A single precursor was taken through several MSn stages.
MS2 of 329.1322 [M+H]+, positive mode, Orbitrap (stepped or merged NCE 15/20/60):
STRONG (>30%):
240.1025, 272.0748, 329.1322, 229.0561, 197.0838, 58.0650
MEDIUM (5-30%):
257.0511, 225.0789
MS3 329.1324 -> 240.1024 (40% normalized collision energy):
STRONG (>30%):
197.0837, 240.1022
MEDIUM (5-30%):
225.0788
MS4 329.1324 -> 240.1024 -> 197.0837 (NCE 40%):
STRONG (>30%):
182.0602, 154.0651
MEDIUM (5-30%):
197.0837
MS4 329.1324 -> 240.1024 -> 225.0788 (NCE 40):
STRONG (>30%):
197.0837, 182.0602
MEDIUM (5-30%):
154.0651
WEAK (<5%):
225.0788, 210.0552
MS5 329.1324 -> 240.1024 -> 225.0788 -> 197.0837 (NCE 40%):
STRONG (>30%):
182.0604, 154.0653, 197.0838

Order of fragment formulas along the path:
C18H21N2O2S+ -(C3H7NS)-> C15H14NO2+ -(C2H3O)-> C13H11NO+
C18H21N2O2S+ -(C3H7NS)-> C15H14NO2+ -(CH3)-> C14H11NO2+ -(CO)-> C13H11NO+
{"formula": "C18H20N2O2S", "class": "Benzoquinolines", "smiles": "c12ccc(OC)cc1c(SCCCN)c1cc(OC)ccc1n2"}
